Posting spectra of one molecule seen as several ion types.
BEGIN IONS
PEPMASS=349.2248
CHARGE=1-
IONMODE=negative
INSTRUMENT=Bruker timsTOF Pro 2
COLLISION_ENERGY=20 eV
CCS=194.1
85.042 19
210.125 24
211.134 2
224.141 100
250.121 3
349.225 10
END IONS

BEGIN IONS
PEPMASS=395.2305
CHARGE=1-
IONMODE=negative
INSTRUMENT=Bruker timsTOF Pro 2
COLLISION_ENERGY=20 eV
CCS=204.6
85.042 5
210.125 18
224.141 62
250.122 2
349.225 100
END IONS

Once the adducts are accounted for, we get 350.2321 from 349.2248 as [M-H]-, 350.2323 from 395.2305 as [M+HCOO]-.
formula: C18H30N4O3
fragments: from the [M-H]- precursor, 250.121 C12H16N3O3-, 224.141 C11H18N3O2-, 210.125 C10H16N3O2-, 85.042 C3H5N2O-
smiles: CCC(CC)c1cc(C(=O)NCCNC(=O)NC2CCCCC2)on1
